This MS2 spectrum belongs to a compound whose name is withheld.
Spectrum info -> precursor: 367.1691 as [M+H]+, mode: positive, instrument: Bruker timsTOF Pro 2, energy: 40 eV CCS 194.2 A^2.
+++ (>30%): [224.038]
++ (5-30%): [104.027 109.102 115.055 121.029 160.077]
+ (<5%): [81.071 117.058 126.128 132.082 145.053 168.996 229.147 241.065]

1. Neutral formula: C18H26N2O4S
2. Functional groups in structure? amide, alcohol, sulfonamide, benzene ring, pyrrolidine
3. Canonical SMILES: CCCC1(CO)CCCN1C(=O)c1ccc(S(=O)(=O)NC2CC2)cc1
4. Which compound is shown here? N-cyclopropyl-4-[2-(hydroxymethyl)-2-propylpyrrolidine-1-carbonyl]benzene-1-sulfonamide
